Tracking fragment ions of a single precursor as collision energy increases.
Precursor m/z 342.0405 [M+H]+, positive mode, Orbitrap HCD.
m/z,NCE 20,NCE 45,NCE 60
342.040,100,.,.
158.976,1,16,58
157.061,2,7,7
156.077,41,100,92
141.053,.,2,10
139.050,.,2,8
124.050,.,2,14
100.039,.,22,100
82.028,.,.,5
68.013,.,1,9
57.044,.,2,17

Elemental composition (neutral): C14H13Cl2N3O3. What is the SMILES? N(C(=O)Cc1c(Cl)cccc1Cl)c1nc(OC)cc(OC)n1.
